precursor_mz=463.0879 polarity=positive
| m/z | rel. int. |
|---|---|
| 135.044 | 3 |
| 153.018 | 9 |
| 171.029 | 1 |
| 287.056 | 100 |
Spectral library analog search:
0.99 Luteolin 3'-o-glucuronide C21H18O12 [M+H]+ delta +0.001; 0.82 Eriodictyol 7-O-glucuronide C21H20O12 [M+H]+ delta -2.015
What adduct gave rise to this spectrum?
[M+H]+
Assigned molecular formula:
C21H18O12
Fragmentation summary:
287.056 C15H11O6+, 153.018 C7H5O4+
Are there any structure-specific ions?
153.018 = flavonoid A-ring RDA ion (1,3A+)
Chemical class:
Flavonoid glycosides
Which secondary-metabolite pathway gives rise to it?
Shikimates and Phenylpropanoids / Flavonoids
Functional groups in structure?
carboxylic acid, phenol, alcohol, glycoside, benzene ring
Record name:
Luteolin-7-glucuronide
Canonical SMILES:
O=C(O)C1OC(Oc2cc(O)c3c(=O)cc(-c4ccc(O)c(O)c4)oc3c2)C(O)C(O)C1O
Occurs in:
Cynara cardunculus, Sonchus arvensis, Tanacetum parthenium, Origanum vulgare, among others
MS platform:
Orbitrap ID-X
Which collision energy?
60% (normalized)
